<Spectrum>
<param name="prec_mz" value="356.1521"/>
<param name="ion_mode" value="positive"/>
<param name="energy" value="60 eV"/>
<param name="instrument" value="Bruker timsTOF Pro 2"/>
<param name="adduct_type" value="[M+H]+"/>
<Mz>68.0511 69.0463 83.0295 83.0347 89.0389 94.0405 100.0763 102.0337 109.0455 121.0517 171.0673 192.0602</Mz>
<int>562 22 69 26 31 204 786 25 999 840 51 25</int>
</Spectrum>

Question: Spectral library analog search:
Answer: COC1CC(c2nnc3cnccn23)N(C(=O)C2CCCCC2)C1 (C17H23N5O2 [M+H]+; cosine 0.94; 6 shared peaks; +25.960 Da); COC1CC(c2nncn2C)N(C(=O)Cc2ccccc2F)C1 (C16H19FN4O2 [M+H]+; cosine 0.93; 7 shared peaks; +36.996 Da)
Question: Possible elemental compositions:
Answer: C12H23ClF5N3O (-0.4 ppm), C18H18FN5O2 (+1.0 ppm), C16H17F4N5 (+7.9 ppm); 58 CHNOPSFCl formulas within 10 ppm
Question: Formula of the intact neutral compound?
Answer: C18H18FN5O2
Question: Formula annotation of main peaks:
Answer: 109.0455 C7H6F+, 100.0763 C5H10NO+, 89.0389 C7H5+, 68.0511 C4H6N+
Question: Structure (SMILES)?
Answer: COC1CC(c2nnc3cnccn23)N(C(=O)Cc2ccc(F)cc2)C1
